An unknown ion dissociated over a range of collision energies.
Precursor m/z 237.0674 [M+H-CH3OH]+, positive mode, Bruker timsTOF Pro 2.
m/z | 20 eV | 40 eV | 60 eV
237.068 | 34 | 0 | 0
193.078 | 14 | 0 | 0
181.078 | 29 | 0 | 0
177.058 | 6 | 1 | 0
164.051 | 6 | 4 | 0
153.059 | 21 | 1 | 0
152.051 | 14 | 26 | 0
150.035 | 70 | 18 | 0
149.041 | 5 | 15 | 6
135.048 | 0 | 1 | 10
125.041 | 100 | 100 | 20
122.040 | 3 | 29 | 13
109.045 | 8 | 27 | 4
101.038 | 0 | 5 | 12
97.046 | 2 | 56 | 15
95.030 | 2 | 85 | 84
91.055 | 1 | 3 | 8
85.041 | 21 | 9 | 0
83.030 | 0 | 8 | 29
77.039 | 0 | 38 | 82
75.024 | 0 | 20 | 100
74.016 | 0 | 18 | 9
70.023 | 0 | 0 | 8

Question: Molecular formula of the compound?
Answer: C12H13FN2O4
Question: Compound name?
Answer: 3-[2-(4-fluorophenoxy)ethyl]-5-(methoxymethyl)-2,3-dihydro-1,3,4-oxadiazol-2-one
Question: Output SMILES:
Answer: c1cc(F)ccc1OCCn1nc(COC)oc1=O
